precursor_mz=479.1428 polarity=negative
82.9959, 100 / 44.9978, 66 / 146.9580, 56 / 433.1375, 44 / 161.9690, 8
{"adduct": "[M+HCOO]-", "candidate_formulas": "C20H26N4O3S2 (-0.1 ppm), C16H23FN4O9 (-0.7 ppm), C15H27FO13 (+2.4 ppm), C13H23N8O7P (+4.3 ppm), C14H31ClN4O5S2 (+5.0 ppm); 114 CHNOPSFCl formulas within 5 ppm", "formula": "C20H26N4O3S2", "fragments": "433.1375 C20H25N4O3S2-; 146.9580 C4H3O2S2-; 82.9959 C4H3S-", "smiles": "C1CC(NC(=O)C2CCCCN2S(=O)(=O)c2cccs2)CCN1c1ccccn1", "instrument": "Orbitrap ID-X, MSn scans merged into one pseudo-MS2", "collision_energy": "stepped or merged NCE 15/20/40/60"}
